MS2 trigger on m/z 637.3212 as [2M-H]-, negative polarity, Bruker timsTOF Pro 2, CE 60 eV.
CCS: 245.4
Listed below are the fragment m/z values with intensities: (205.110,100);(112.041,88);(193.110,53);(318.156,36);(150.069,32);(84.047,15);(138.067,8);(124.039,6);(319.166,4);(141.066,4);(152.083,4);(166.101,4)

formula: C15H21N5O3
fragments: 205.110 C10H13N4O-, 193.110 C9H13N4O-, 112.041 C5H6NO2-
rdbe: 8
smiles: c1(C(=O)N2CC(N3CC(C(=O)NC)CC3=O)C2)nc(C)[nH]c1C
